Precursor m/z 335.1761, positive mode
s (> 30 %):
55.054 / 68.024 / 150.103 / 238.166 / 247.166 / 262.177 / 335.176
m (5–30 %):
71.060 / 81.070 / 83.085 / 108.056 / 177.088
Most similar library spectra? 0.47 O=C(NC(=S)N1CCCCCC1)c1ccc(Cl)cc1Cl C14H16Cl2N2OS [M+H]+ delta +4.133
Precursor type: [M+H]+
What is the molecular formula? C14H22N8S
Fragment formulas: 108.056 C5H6N3+; 83.085 C6H11+; 81.070 C6H9+; 68.024 C2H2N3+; 55.054 C4H7+
Ring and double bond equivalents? 8
Structure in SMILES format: CSc1ncn(-c2nc(N(C)C)nc(N3CCCCCC3)n2)n1
Compound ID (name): 4-(AZEPAN-1-YL)-N,N-DIMETHYL-6-[3-(METHYLSULFANYL)-1H-1,2,4-TRIAZOL-1-YL]-1,3,5-TRIAZIN-2-AMINE
Instrument: Orbitrap ID-X, MSn scans merged into one pseudo-MS2
Energy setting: merged NCE 20/40/45/60
